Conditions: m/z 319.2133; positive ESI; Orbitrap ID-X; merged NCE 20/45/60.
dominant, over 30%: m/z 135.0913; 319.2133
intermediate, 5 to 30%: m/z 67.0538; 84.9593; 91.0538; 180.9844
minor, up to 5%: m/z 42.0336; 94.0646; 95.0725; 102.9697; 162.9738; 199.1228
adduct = [M+H]+
neutral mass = 318.2056
precursor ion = C17H27N4O2+
fragments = 135.0913 C8H11N2+
formula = C17H26N4O2
rdbe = 7
groups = amide; tertiary amine; morpholine; pyrrolidine; pyrazole
smiles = Cn1nc2c(c1CN1CCOC(C(=O)N3CCCC3)C1)CCC2
